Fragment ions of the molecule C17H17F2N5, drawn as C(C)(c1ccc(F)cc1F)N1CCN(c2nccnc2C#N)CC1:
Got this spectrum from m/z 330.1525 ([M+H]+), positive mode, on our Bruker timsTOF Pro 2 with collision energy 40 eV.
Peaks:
s (above 30% of base peak) | 141.0514 [C8H7F2+]
m (5-30%) | 101.0389 [C8H5+] / 121.0451 [C8H6F+] / 147.0670 [C7H7N4+] / 190.1096 [C9H12N5+]
Collision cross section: 176.9
